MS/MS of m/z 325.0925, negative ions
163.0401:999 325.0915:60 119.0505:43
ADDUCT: [M-H]-
NEUTRAL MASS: 326.1002
FORMULA: C15H18O8
FRAGMENTS: 163.0401 C9H7O3-; 119.0505 C8H7O-
NEUTRAL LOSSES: C6H10O5 (an anhydrohexose) to 163.0401
CLASS: Organic oxygen compounds > Organooxygen compounds > Carbohydrates and carbohydrate conjugates
SMILES: O=C(O)C=Cc1ccccc1OC1OC(CO)C(O)C(O)C1O
NAME: Melilotoside
INSTRUMENT: Orbitrap ID-X
COLLISION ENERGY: NCE 15%
